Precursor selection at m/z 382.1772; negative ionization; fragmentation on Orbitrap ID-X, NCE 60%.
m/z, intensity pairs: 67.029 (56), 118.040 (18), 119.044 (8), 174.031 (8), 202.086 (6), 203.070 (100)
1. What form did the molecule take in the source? [M-H]-
2. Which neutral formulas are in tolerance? C21H25N3O4 (-0.1 ppm), C12H27FN7O4P (-0.4 ppm), C14H31ClN5O3P (-2.2 ppm), C20H30ClNO4 (-4.9 ppm); 35 CHNOPSFCl formulas within 5 ppm
3. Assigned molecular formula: C21H25N3O4
4. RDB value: 11
5. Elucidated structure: CCCc1cc(=O)oc2cc(OC(C)C(=O)NCCCn3ccnc3)ccc12
6. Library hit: N-[3-(1H-imidazol-1-yl)propyl]-2-[(2-oxo-4-propyl-2H-chromen-7-yl)oxy]propanamide
